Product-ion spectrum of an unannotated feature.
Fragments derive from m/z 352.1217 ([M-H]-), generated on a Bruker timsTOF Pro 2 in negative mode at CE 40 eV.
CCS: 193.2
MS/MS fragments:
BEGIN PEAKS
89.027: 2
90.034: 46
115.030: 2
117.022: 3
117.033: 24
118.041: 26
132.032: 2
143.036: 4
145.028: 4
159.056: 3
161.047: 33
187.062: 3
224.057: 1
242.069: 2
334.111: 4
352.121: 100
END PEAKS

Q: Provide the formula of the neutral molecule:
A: C18H16FN5O2
Q: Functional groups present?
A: amide, lactam, benzene ring, aryl fluoride
Q: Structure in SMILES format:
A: C1(=O)C(NC(=O)c2ccc3[nH]nnc3c2)CCN1Cc1ccc(F)cc1
Q: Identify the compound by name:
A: N-{1-[(4-fluorophenyl)methyl]-2-oxopyrrolidin-3-yl}-1H-1,2,3-benzotriazole-5-carboxamide
